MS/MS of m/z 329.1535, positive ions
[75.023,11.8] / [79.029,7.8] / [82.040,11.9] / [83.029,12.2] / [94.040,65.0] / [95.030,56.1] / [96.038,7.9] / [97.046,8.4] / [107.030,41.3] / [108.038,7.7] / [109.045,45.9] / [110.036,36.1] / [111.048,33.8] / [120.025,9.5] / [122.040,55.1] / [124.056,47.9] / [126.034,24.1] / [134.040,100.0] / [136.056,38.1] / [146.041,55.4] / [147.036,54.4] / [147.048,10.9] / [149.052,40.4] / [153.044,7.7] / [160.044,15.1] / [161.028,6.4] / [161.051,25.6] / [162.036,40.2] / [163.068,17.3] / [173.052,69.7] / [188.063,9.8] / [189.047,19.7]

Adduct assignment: [M+H]+
Neutral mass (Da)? 328.1448
What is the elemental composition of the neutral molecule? C16H17FN6O
Which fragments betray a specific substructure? 109.045 = fluorobenzyl
Structure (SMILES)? c1(C(=O)Nc2cnn(C(C)(C)C)c2)cn(-c2ccc(F)cc2)nn1
Compound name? N-(1-tert-butyl-1H-pyrazol-4-yl)-1-(4-fluorophenyl)-1H-1,2,3-triazole-4-carboxamide
Instrument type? Bruker timsTOF Pro 2
Energy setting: 60 eV
Collision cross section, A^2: 187.7
